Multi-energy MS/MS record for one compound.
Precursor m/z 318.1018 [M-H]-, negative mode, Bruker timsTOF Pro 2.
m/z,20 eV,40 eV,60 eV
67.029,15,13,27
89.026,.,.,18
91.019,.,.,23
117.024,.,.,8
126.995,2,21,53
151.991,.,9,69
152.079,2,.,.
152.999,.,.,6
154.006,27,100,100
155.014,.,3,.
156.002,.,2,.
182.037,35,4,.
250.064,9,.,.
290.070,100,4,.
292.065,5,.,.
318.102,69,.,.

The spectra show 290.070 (C14H13ClN3O2-) as the strongest signal at low energy, with 154.006 (C7H5ClNO-) taking its place at high energy.
{"formula": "C16H18ClN3O2", "name": "N-(8-chloro-3,4-dihydro-2H-1-benzopyran-4-yl)-4-(1H-pyrazol-1-yl)butanamide", "smiles": "O=C(CCCn1cccn1)NC1CCOc2c(Cl)cccc21"}
